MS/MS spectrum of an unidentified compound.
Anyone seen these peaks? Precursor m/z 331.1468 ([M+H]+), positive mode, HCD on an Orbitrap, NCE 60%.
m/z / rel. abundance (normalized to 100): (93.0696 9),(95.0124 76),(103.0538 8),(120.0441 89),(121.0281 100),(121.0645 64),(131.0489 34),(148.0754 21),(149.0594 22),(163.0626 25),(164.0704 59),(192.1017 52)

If [M+H]+ is correct, the neutral compound is 331.1468 - 1.0073 = 330.1395 Da.
formula_candidates=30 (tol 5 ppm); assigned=C18H22N2O2S; error=-2.0 ppm; rdbe=9
Here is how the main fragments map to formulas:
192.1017 C11H14NO2+, loss of C7H9NS
164.0704 C9H10NO2+, loss of C9H13NS
121.0645 C8H9O+, loss of C10H14N2OS
121.0281 C7H5O2+, loss of C11H18N2S
120.0441 C7H6NO+, loss of C11H17NOS
Substructures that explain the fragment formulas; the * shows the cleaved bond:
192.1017 *CCNC(=O)c1ccccc1OCC
164.0704 *NC(=O)c1ccccc1OCC
121.0645 *c1ccccc1OCC
121.0281 *Oc1ccccc1C(*)=O
What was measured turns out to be CCOc1ccccc1C(=O)NCCN1CCc2sccc2C1, i.e. C18H22N2O2S.
